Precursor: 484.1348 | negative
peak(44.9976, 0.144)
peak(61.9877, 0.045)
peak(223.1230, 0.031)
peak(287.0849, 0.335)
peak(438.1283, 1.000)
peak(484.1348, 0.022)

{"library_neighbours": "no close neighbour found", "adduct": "[M+HCOO]-", "neutral_mass": "439.1366", "formula": "C23H22FN3O3S", "fragments": "438.1283 C23H21FN3O3S-; 287.0849 C15H15N2O2S-; 223.1230 C15H15N2-", "groups": "aniline nitrogen, sulfonamide, urea, benzene ring, aryl fluoride", "smiles": "O=C(NCc1ccc(F)cc1)Nc1ccc2c(c1)N(S(=O)(=O)c1ccccc1)CCC2", "instrument": "Orbitrap ID-X", "collision_energy": "15% (normalized)"}
